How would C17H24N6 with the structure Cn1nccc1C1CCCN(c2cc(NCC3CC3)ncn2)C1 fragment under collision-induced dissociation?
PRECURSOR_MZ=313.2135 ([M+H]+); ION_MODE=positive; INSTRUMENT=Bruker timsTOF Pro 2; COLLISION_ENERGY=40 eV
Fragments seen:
ABUNDANT (30-100%): m/z 149.1078 [C9H13N2+]	313.2136 [C17H25N6+]	259.1668 [C13H19N6+]	163.0979 [C8H11N4+]
LESS ABUNDANT (5-30%): m/z 217.1453 [C12H17N4+]	177.1141 [C9H13N4+]	95.0607 [C5H7N2+]	123.0670 [C5H7N4+]	271.1667 [C14H19N6+]	111.0670	165.1141 [C8H13N4+]	175.0980 [C9H11N4+]	135.0916 [C8H11N2+]	121.0767 [C7H9N2+]	147.0919 [C9H11N2+]	137.0825 [C6H9N4+]
